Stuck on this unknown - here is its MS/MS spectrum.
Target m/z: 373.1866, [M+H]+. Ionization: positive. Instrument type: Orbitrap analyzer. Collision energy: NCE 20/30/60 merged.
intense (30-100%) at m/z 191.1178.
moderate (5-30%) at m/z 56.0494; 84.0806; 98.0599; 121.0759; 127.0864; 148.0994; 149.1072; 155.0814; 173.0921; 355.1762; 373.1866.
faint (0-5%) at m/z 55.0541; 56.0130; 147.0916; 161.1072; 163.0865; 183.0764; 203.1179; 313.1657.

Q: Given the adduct [M+H]+, what is the neutral mass? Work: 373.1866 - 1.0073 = 372.1793 Da.
35 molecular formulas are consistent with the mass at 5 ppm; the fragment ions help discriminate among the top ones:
C14H25ClN8O2 +1.1 ppm, 94%
C19H24N4O4 -1.2 ppm, 100%
C13H25N8O3P +1.6 ppm, 98%
C12H21FN10O3 +3.0 ppm, 98%
C16H25FN4O5 -4.2 ppm, 98%
The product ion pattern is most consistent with C19H24N4O4 (mass error -1.2 ppm, RDBE 10).
Fragment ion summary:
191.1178 C11H15N2O+, loss of C8H10N2O3
155.0814 C7H11N2O2+, loss of C12H14N2O2
149.1072 C9H13N2+, loss of C10H12N2O4
148.0994 C9H12N2+, loss of C10H13N2O4
127.0864 C6H11N2O+, loss of C13H14N2O3
121.0759 C7H9N2+, loss of C12H16N2O4
98.0599 C5H8NO+, loss of C14H17N3O3
84.0806 C5H10N+, loss of C14H15N3O4
56.0494 C3H6N+, loss of C16H19N3O4
Record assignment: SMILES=CCC1(C)NC(=O)N(CC(=O)Nc2ccc3c(c2)CCCN3C(C)=O)C1=O; formula=C19H24N4O4
